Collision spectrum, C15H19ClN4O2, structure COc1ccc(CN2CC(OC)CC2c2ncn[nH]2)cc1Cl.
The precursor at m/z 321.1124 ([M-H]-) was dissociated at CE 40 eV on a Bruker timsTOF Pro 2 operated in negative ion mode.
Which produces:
- Big peaks: 81.0353,151.9909
- Mid-size peaks: 94.0416,118.0299,118.0405,120.0562,133.0503,134.0598,154.0053,193.0276,196.0175,275.0714
